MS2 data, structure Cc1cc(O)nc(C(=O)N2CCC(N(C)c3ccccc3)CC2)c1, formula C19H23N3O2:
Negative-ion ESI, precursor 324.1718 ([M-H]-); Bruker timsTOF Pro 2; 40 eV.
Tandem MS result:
strong, >30% at m/z 106.0668 108.0460.
medium, 5-30% at m/z 162.0430 217.0987 324.1724.
weak, <5% at m/z 104.0499 189.1025 199.0883 296.1776.
CCS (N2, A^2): 189.5
